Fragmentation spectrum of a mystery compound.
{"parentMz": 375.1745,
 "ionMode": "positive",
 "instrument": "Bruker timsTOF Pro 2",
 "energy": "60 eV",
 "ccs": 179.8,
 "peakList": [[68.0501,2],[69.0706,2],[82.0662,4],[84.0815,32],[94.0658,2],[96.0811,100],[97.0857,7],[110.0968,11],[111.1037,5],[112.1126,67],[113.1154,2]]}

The [M+H]+ assignment implies a neutral mass of 375.1745 - 1.0073 = 374.1672 Da.
Taking C20H26N2O3S from the 90 candidates at 10 ppm (+2.2 ppm error, RDBE 9).
Product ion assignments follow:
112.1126 C7H14N+, loss of C13H13NO3S
110.0968 C7H12N+, loss of C13H15NO3S
96.0811 C6H10N+, loss of C14H17NO3S
84.0815 C5H10N+, loss of C15H17NO3S; tetrahydropyridinium (piperidine type)
82.0662 C5H8N+, loss of C15H19NO3S
Result: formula C20H26N2O3S, SMILES CCN1CCC(N(c2ccccc2)S(=O)(=O)c2ccccc2OC)CC1
